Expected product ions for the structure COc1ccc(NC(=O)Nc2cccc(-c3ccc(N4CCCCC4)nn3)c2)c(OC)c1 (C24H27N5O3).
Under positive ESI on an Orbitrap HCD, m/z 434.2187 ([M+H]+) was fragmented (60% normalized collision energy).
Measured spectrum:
[84.081: 114 | 122.060: 31 | 139.063: 80 | 154.086: 61 | 155.060: 31 | 156.068: 22 | 198.066: 294 | 225.077: 32 | 255.160: 51 | 279.124: 23 | 281.140: 999]
